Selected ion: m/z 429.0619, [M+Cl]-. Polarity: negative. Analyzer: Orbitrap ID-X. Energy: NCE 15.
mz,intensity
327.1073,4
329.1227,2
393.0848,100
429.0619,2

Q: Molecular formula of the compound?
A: C14H17F3N4O4S
Q: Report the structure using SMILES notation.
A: CNC(=O)C1CCS(=O)(=O)C12CN(C(=O)c1n[nH]c(C(F)(F)F)c1C)C2
